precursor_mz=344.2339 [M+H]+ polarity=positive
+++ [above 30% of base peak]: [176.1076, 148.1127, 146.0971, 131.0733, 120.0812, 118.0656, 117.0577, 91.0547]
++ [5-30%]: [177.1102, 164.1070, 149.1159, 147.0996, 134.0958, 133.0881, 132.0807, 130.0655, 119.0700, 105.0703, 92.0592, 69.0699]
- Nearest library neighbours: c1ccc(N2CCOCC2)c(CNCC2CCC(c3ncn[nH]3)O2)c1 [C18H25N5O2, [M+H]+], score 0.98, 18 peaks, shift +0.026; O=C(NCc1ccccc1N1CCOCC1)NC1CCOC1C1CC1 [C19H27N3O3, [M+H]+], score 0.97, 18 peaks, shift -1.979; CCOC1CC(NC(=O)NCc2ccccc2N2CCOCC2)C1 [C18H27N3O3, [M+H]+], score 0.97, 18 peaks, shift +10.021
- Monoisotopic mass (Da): 343.2260
- Possible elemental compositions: C11H31FN7O2P (+1.6 ppm), C20H29N3O2 (+1.9 ppm), C17H30F5N (-9.4 ppm); 21 CHNOPSFCl formulas within 10 ppm
- What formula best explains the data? C20H29N3O2
- Note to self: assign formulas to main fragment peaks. 148.1127 C10H14N+; 146.0971 C10H12N+; 118.0656 C8H8N+
- Which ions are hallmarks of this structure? 91.0547 = benzyl/tropylium
- What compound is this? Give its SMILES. C1CC1N(C(=O)NCc1ccccc1N1CCOCC1)C1CCCC1
- Which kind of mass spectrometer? Bruker timsTOF Pro 2
- CE: 60 eV
- Collision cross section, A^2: 182.7
